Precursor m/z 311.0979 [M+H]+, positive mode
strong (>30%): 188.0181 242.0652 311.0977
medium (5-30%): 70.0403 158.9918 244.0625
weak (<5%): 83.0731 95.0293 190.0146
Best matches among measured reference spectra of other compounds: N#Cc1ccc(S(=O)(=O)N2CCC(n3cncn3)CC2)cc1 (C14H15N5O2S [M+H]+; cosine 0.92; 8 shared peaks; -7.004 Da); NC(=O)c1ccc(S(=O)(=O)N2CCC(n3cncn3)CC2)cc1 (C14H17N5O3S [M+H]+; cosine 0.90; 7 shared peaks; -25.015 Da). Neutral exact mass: 310.0900. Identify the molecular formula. C13H15FN4O2S. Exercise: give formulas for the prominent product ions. 242.0652 C11H13FNO2S+, 188.0181 C7H7FNO2S+, 158.9918 C6H4FO2S+, 70.0403 C2H4N3+. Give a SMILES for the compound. C1CC(n2cncn2)CCN1S(=O)(=O)c1ccc(F)cc1. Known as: 1-(4-fluorobenzenesulfonyl)-4-(1H-1,2,4-triazol-1-yl)piperidine. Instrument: Bruker timsTOF Pro 2. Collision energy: 20 eV. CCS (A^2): 165.3.
